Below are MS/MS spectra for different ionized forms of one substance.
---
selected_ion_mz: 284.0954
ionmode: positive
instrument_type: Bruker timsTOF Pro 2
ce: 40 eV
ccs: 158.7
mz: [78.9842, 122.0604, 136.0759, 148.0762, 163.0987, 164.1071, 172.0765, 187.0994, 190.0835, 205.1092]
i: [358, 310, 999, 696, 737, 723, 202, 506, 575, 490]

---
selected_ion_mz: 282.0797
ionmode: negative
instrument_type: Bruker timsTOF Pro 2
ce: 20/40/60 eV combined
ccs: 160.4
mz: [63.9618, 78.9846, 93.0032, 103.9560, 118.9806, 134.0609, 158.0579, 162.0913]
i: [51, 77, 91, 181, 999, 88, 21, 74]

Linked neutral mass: 283.0881 from 284.0954 as [M+H]+; 283.0870 from 282.0797 as [M-H]-
Formula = C13H17NO4S
Fragments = from the [M+H]+ precursor, 205.1092 C12H15NO2+, 187.0994 C12H13NO+, 164.1071 C10H14NO+, 148.0762 C9H10NO+, 136.0759 C8H10NO+
Smiles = O=C(CS(C)(=O)=O)N1CCC(C)c2cccc(O)c21
